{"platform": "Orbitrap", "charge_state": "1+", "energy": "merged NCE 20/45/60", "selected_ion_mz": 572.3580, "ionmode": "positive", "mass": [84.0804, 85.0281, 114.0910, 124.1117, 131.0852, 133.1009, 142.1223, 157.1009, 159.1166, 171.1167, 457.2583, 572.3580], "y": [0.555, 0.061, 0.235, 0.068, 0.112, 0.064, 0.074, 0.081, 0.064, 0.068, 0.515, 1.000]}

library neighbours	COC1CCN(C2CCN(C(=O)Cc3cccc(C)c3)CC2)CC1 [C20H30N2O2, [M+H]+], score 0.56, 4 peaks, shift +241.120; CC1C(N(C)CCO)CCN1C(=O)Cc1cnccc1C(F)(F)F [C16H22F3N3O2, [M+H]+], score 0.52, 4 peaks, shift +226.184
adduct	[M+H]+
neutral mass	571.3509
candidate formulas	C33H49NO7 (-0.3 ppm), C29H46ClN9O (-1.2 ppm), C25H55FN5O2PS2 (-2.0 ppm), C28H50ClF4N3O2 (-3.6 ppm), C37H49NO2S (+4.1 ppm); 83 CHNOPSFCl formulas within 5 ppm
formula	C33H49NO7
precursor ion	C33H50NO7+
smiles	Cc1c(C(C)C2NCC(C)CC2O)ccc2c1CC1C2CC=C2CC(OC3OC(CO)C(O)C(O)C3O)CCC21C
name	Veratrosine
reported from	Veratrum dahuricum, Veratrum viride, Veratrum nigrum
